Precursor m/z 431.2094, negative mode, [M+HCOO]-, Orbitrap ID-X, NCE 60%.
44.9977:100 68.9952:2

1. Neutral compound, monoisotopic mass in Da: 386.2107
2. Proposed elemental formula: C24H26N4O
3. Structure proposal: O=C(C1CC1c1ccc2ccccc2c1)N1CCn2c(nnc2C2CCCC2)C1
